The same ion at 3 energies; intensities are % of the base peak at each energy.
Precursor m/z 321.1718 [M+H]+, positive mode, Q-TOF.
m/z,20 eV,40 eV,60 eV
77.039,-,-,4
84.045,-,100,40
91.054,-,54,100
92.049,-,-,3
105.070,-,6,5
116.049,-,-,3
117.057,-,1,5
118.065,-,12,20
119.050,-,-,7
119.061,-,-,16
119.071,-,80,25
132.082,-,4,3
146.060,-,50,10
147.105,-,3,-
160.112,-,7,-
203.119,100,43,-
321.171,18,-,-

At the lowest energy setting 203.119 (C12H15N2O+) is the base peak; at the highest, 91.054 (C7H7+) is.
Fragments	203.119 C12H15N2O+, 146.060 C9H8NO+, 119.061 C7H7N2+, 118.065 C8H8N+, 91.054 C7H7+, 84.045 C4H6NO+
Formula	C19H20N4O
Smiles	O=C(NCc1ccc(Cn2cnc3ccccc32)cc1)N1CCC1
